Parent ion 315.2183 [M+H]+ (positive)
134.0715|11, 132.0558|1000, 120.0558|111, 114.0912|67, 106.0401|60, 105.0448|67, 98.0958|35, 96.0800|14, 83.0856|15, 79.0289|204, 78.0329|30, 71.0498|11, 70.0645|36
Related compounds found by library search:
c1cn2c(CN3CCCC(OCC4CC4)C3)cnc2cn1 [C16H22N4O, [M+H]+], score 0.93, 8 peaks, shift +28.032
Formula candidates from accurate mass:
C10H28ClFN8 (+0.2 ppm), C18H26N4O (+1.2 ppm), C8H24F2N10O (+2.4 ppm), C8H27FN10S (-4.7 ppm), C12H28F2N4O3 (-6.1 ppm); 14 CHNOPSFCl formulas within 10 ppm
Molecular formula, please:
C18H26N4O
Ion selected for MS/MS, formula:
C18H27N4O+
Which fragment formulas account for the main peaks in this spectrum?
132.0558 C7H6N3+; 120.0558 C6H6N3+; 114.0912 C6H12NO+
Loss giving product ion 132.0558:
C11H21NO
Proposed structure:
c1cn2c(CN3CCC(OC4CCCCC4)CC3)cnc2cn1
Instrument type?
Bruker timsTOF Pro 2
CE:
60 eV
Collision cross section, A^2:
187.2
